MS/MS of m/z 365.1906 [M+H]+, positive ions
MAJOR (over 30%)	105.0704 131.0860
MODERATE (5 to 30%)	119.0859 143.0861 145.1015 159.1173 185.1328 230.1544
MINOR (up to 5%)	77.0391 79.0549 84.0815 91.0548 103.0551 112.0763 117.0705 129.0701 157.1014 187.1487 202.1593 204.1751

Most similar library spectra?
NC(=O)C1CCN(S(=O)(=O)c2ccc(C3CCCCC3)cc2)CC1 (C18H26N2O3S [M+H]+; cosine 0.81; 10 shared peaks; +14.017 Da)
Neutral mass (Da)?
364.1821
Formula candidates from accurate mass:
C18H33ClO3S (-1.6 ppm), C19H28N2O3S (+3.5 ppm), C16H30ClFN4S (-8.4 ppm); 53 CHNOPSFCl formulas within 10 ppm
Suggest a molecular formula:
C19H28N2O3S
Main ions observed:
185.1328 C14H17+; 159.1173 C12H15+; 145.1015 C11H13+; 131.0860 C10H11+; 105.0704 C8H9+
Canonical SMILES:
Cc1ccc(CCC2CCN(C(=O)NC3CCS(=O)(=O)C3)CC2)cc1
MS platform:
Bruker timsTOF Pro 2
Energy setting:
40 eV
CCS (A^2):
197.5
